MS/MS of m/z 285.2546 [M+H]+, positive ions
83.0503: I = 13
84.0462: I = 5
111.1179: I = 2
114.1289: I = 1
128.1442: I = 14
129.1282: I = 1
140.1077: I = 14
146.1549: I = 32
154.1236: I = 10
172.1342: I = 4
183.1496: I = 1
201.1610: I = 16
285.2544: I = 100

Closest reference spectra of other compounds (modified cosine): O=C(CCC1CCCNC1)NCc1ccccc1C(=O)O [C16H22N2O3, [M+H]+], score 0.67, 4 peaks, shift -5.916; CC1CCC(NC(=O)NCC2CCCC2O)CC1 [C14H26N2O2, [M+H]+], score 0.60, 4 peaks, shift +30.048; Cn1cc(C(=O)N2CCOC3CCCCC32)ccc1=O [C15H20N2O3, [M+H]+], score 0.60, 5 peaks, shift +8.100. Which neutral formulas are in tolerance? C16H32N2O2 (+3.3 ppm). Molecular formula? C16H32N2O2. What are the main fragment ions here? 201.1610 C10H21N2O2+; 146.1549 C8H20NO+; 128.1442 C8H18N+. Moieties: alcohol, urea. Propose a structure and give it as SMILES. CC(C)CC(CCO)CNC(=O)N1CC(C)(C)C1(C)C. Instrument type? Bruker timsTOF Pro 2. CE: 20 eV. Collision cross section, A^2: 175.7.
